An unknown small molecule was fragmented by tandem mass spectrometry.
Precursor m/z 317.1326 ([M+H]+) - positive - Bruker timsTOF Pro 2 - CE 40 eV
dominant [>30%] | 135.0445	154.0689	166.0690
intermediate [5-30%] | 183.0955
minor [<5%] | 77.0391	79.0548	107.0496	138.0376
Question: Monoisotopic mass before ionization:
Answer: 316.1245
Question: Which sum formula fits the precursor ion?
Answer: C17H21N2O2S+
Question: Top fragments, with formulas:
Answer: 166.0690 C9H12NS+, 154.0689 C8H12NS+, 135.0445 C8H7O2+
Question: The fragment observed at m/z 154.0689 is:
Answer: C8H12NS+
Question: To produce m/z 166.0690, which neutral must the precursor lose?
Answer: C8H9NO2
Question: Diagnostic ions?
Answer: 77.0391 = phenyl
Question: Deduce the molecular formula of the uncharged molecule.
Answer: C17H20N2O2S
Question: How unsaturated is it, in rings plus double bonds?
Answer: 9
Question: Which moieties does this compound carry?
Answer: amide; phenol; benzene ring; thiazole
Question: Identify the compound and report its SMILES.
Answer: c1c(C)ccc(O)c1C(=O)NCCc1nc2c(s1)CCCC2
